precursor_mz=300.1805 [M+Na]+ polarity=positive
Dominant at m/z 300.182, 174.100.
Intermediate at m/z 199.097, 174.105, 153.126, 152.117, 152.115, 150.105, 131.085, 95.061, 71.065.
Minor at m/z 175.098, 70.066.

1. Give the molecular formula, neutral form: C14H23N5O
2. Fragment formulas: 174.100 C8H13N3Na+; 152.117 C8H14N3+; 95.061 C5H7N2+; 70.066 C4H8N+
3. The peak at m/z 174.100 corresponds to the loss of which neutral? C6H10N2O
4. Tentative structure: CCCCc1nc(CNC(C)Cn2cc(C)cn2)no1
5. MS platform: Bruker timsTOF Pro 2
6. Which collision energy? stepped 20/40/60 eV
7. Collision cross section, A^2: 177.2
